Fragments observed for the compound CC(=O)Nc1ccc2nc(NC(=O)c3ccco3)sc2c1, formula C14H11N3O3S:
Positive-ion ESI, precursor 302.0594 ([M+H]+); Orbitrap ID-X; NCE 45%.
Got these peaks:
SHORT (0-5%): [149.0148 209.0379 234.0333]
MEDIUM (5-30%): [62.0181 284.0492]
TALL (30-100%): [95.0123]
